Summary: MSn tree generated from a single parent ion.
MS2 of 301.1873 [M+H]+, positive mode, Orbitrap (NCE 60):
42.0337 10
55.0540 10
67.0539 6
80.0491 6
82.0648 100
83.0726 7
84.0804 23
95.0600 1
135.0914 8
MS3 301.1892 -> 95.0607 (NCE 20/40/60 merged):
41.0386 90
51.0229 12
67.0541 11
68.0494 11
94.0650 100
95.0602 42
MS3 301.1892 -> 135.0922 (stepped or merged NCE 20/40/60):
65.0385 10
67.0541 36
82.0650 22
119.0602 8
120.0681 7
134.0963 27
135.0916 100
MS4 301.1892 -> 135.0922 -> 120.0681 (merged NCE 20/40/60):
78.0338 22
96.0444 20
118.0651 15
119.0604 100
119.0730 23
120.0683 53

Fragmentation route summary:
C14H21N8+ -(C6H10N6)-> C8H11N2+ -(CH3)-> C7H8N2+
1. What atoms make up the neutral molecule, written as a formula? C14H20N8
2. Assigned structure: N1(Cc2nnnn2C2CC2)CCC(n2cc(C3CC3)nn2)C1
